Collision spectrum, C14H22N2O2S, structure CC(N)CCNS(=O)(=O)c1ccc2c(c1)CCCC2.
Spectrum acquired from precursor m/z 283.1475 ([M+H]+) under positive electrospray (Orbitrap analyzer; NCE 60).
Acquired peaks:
- 30-100%: 91.0540 149.0960 159.0916
- 5-30%: 116.0619 129.0697 131.0854
- 0-5%: 55.0540 103.0539 115.0540 195.0478
